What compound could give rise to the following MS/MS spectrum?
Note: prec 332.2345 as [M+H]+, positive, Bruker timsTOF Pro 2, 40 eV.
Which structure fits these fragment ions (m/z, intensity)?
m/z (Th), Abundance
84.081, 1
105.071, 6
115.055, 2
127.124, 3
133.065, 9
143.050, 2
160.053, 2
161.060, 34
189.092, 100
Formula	C19H29N3O2
Smiles	C1CN(C)C(CNC(C)c2cc3cccc(OCC)c3o2)CN1C
